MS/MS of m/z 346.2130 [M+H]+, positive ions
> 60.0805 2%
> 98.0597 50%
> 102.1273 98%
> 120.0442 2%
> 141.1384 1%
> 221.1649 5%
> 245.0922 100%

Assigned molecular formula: C19H27N3O3. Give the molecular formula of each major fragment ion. 245.0922 C13H13N2O3+, 102.1273 C6H16N+, 98.0597 C5H8NO+. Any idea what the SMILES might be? CCCN(C(=O)c1ccccc1NC(=O)C1CCCC(=O)N1)C(C)C. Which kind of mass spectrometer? Orbitrap ID-X. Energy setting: NCE 20%.
